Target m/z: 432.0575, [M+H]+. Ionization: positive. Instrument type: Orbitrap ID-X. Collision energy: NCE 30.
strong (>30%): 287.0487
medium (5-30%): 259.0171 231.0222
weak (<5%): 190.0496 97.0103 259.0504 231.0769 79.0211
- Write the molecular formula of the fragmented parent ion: C20H16ClFN3O3S+
- Can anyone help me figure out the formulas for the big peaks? 287.0487 C14H11N2O3S+; 259.0171 C12H7N2O3S+; 231.0222 C11H7N2O2S+
- Give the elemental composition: C20H15ClFN3O3S
- Determine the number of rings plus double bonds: 14
- Groups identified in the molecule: amide; thioether; benzene ring; furan; pyrimidine; aryl fluoride; aryl chloride
- SMILES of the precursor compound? CCn1c(SCC(=O)Nc2ccc(F)c(Cl)c2)nc2c(oc3ccccc32)c1=O
